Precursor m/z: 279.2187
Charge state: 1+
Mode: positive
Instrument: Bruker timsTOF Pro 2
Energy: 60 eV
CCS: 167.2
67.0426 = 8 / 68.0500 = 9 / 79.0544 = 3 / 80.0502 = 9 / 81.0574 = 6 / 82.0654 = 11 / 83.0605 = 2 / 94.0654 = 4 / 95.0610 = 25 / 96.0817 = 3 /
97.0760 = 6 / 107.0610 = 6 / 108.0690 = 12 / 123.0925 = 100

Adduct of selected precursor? [M+H]+
Formula: C15H26N4O
What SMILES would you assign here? CCc1nn(C)cc1CN1CCCC(CC(N)=O)CC1
